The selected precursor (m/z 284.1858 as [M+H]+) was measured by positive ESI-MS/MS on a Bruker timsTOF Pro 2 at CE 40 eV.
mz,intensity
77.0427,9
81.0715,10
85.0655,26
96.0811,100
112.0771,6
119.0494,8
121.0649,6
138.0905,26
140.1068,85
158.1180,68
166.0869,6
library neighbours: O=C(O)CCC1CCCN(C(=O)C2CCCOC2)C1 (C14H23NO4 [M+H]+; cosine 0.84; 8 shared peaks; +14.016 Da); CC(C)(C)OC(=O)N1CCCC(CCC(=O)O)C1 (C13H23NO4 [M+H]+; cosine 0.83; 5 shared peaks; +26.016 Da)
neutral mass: 283.1784
formula: C15H25NO4
smiles: O=C(O)CCC1CCCN(C(=O)CC2CCCCO2)C1
